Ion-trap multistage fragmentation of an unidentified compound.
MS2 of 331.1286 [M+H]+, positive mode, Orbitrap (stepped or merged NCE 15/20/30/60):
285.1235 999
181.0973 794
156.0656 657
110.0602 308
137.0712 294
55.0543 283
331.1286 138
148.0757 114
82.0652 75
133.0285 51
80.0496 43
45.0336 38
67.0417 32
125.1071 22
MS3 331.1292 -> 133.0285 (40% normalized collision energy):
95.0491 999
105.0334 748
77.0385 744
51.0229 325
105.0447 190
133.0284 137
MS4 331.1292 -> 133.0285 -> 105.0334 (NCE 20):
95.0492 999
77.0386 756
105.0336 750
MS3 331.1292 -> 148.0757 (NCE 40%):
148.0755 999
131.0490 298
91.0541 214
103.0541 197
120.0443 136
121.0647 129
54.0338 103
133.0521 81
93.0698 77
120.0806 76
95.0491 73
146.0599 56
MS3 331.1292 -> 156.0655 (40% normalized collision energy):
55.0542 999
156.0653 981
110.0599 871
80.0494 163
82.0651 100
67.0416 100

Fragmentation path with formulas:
C17H19N2O5+ -(C9H14N2O3)-> C8H5O2+ -(CO)-> C7H5O+
C17H19N2O5+ -(C8H9NO4)-> C9H10NO+
Best-fit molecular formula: C17H18N2O5
Connectivity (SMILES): c1cccc2c1C(C(=O)O)N(C(=O)c1coc(CCC)n1)CCO2
